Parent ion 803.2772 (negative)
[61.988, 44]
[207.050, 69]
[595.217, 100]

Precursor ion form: [M+HCOO]-. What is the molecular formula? C38H46O16. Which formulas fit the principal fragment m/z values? 595.217 C32H35O11-. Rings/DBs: 16. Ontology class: Organooxygen compounds / Carbohydrates and carbohydrate conjugates. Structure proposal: COc1cc(C=CC(=O)OC2CC(OC(C)=O)C(OC(C)=O)C3C2CCC2C(=O)OC(c4ccoc4)CC23C)ccc1OC1OC(CO)C(O)C(O)C1O. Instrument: Orbitrap ID-X. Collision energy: NCE 15.
